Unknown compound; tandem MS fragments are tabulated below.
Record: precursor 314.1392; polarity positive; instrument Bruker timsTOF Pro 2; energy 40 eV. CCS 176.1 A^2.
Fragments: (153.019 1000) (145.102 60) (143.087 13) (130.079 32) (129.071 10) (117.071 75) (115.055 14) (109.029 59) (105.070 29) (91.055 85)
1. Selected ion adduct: [M+H]+
2. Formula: C18H19NO4
3. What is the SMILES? C(=O)(NCC(c1ccccc1)C1CC1)c1oc(C(=O)O)cc1C
